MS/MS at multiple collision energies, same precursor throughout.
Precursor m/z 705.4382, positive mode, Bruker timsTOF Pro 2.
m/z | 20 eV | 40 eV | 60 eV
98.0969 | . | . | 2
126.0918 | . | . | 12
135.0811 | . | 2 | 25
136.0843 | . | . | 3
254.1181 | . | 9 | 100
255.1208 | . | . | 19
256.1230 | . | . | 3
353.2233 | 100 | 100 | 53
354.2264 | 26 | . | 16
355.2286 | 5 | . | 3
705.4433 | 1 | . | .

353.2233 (C22H29N2O2+) rules the low-energy spectrum, and 254.1181 (C16H16NO2+) rules the high-energy one.
Question: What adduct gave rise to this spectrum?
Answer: [2M+H]+
Question: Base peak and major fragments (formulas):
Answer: 353.2233 C22H29N2O2+, 254.1181 C16H16NO2+, 135.0811 C9H11O+, 126.0918 C7H12NO+
Question: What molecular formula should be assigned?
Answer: C22H28N2O2
Question: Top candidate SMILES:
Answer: CCOc1ccccc1CNc1ccc(C(=O)N2CCCCCC2)cc1
